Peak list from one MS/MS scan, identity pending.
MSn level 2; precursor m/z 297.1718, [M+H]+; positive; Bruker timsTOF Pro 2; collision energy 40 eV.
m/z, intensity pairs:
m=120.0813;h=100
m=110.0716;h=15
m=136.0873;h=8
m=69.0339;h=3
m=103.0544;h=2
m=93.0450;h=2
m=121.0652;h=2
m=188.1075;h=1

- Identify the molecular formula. C17H20N4O
- Functional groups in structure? amide, aniline nitrogen, benzene ring, pyrimidine
- Identify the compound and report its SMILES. N(c1nccc(C)n1)C(C)c1ccc(NC(=O)C2CC2)cc1
